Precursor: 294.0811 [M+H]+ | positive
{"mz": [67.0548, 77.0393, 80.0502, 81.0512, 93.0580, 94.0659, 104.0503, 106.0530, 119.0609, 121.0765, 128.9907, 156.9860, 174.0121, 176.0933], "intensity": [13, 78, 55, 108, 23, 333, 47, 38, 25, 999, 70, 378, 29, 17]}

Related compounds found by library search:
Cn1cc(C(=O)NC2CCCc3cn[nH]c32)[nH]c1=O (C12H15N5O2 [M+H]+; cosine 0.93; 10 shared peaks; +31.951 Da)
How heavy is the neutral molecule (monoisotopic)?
293.0731
Which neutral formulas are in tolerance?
C11H14ClF2N3O2 (-1.5 ppm), C14H13ClFN3O (+2.4 ppm), C14H15NO4S (+5.6 ppm), C11H11N5O5 (-7.5 ppm), C7H10ClF2N9 (+7.7 ppm); 42 CHNOPSFCl formulas within 10 ppm
Formula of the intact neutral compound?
C14H13ClFN3O
What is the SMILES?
Fc1ccc(Cl)c(C(=O)NC2CCc3[nH]ncc3C2)c1
MS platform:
Bruker timsTOF Pro 2
Which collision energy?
40 eV
Collision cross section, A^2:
170.1
